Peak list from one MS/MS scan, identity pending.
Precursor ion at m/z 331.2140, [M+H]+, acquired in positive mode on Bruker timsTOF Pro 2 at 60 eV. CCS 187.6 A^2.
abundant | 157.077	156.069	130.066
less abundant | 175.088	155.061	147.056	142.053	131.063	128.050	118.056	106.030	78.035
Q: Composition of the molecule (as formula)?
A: C18H26N4O2
Q: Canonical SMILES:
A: O=C(NCCC(=O)N1CCCCC1)c1cccnc1N1CCCC1
Q: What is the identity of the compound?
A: N-[3-oxo-3-(piperidin-1-yl)propyl]-2-(pyrrolidin-1-yl)pyridine-3-carboxamide
